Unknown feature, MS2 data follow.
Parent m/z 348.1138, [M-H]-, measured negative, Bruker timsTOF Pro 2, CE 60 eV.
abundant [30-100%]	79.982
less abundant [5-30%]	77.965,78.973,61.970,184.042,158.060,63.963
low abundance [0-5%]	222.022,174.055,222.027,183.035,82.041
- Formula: C15H19N5O3S
- Molecular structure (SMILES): Cc1cc(C(=O)N2CCn3c(C)nnc3C2)cc(S(N)(=O)=O)c1C
